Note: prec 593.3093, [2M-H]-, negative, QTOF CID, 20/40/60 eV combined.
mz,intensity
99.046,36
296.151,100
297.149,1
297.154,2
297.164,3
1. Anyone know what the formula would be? C15H23NO5
2. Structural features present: carboxylic acid; alcohol; carbamate; piperidine
3. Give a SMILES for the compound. O=C(OCC1CC1)N1CCCC(O)(C2(C(=O)O)CCC2)C1
